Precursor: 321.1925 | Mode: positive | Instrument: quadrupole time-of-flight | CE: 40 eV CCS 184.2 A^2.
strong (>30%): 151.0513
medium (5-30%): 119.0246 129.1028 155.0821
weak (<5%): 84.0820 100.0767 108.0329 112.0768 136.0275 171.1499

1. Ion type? [M+H]+
2. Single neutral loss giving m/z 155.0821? C9H14N2O
3. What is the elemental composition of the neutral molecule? C16H24N4O3
4. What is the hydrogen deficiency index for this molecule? 7
5. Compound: N-(2-methoxypyridin-4-yl)-2-methyl-4-(morpholin-4-yl)pyrrolidine-1-carboxamide
6. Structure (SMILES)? COc1cc(NC(=O)N2CC(N3CCOCC3)CC2C)ccn1
